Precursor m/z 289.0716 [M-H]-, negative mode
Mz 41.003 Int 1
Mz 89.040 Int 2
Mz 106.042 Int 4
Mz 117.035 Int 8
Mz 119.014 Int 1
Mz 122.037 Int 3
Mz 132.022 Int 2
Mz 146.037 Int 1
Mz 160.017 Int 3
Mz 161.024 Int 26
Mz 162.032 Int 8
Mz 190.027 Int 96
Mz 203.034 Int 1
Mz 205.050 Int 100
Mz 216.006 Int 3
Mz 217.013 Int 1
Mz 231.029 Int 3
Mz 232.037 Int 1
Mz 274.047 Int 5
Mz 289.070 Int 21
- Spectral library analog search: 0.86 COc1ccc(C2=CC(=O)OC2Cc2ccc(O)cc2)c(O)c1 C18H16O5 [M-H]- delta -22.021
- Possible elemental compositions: C15H14O6 (-0.6 ppm), C9H15N4O5P (+3.0 ppm), C13H14ClF3N2 (-3.0 ppm), C12H15FO7 (-4.5 ppm); 28 CHNOPSFCl formulas within 5 ppm
- Molecular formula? C15H14O6
- Predicted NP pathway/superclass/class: Polyketides > Naphthalenes
- Give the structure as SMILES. C1C(=O)c2c(cc3cc(O)cc(OC)c3c2O)OC1(C)O
- Name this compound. O8-Demethylfonsecin B
- Predominant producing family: Trichocomaceae
- Which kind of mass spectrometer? Orbitrap ID-X, MSn scans merged into one pseudo-MS2
- CE: stepped or merged NCE 20/30/40/60
